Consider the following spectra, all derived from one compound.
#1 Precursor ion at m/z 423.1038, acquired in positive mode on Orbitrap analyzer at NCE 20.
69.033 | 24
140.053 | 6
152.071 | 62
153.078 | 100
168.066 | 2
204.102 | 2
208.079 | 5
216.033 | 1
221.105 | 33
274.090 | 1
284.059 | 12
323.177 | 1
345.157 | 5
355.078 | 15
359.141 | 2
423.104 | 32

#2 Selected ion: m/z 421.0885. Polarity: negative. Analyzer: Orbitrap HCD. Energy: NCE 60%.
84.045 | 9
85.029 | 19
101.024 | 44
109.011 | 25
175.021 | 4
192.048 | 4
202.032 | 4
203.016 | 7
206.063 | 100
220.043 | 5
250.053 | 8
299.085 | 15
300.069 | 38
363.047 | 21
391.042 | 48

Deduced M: 422.0965 from 423.1038 as [M+H]+, 422.0958 from 421.0885 as [M-H]-.
1. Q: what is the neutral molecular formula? C19H22N2O5S2
2. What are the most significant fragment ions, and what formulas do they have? from the [M-H]- precursor, 391.042 C17H15N2O5S2-; 363.047 C16H15N2O4S2-; 206.063 C11H12NOS-; 109.011 C6H5S-; 84.045 C4H6NO-
3. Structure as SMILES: S(=O)(=O)(Nc1ccc(OC)c(OC)c1)c1cc2c(s1)CCN(C(=O)C1CC1)C2
4. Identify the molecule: 5-CYCLOPROPANECARBONYL-N-(3,4-DIMETHOXYPHENYL)-4H,5H,6H,7H-THIENO[3,2-C]PYRIDINE-2-SULFONAMIDE
